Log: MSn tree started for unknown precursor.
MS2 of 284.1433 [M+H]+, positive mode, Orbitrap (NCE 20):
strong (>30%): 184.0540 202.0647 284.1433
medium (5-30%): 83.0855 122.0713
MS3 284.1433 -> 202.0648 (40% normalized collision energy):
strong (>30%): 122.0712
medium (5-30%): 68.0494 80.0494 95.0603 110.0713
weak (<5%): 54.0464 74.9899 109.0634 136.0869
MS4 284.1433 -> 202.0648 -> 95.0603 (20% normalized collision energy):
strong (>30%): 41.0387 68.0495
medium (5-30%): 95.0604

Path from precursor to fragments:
C13H22N3O2S+ -(C6H10)-> C7H12N3O2S+
- Elemental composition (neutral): C13H21N3O2S
- Report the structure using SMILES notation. O=S(=O)(CCn1cc(C2CC2)nn1)C1CCCCC1
